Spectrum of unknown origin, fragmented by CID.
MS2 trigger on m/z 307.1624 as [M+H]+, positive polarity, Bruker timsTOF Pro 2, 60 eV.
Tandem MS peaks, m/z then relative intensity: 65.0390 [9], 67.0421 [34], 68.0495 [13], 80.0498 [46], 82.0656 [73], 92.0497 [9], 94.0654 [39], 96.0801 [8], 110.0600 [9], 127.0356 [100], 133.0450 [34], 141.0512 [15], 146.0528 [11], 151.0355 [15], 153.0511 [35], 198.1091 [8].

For [M+H]+ the neutral molecule weighs 307.1624 - 1.0073 = 306.1551.
Considering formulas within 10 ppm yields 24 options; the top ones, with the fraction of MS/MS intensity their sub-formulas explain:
C12H18N8O2 -0.5 ppm, 90%
C12H26N4OS2 +1.0 ppm, 88%
C17H20F2N2O +2.5 ppm, 100%
C11H22N4O6 +3.9 ppm, 88%
C14H27ClN2OS +6.1 ppm, 88%
Top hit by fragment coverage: C17H20F2N2O [+2.5 ppm, RDBE 8]
Fragment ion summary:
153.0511 C9H7F2+, loss of C8H14N2O
151.0355 C9H5F2+, loss of C8H16N2O
141.0512 C8H7F2+, loss of C9H14N2O
133.0450 C9H6F+, loss of C8H15FN2O
127.0356 C7H5F2+, loss of C10H16N2O
94.0654 C6H8N+, loss of C11H13F2NO
82.0656 C5H8N+, loss of C12H13F2NO
80.0498 C5H6N+, loss of C12H15F2NO
67.0421 C4H5N+, loss of C13H16F2NO
Substructure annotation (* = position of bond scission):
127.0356 *C(*)c1cccc(F)c1F
82.0656 *C1C2CNCC12
80.0498 *C1C2CNCC12
67.0421 *C1CNCC1*
The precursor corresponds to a C17H20F2N2O species with structure C(=O)(C1C2CNCC21)N1CCC(c2cccc(F)c2F)CC1.
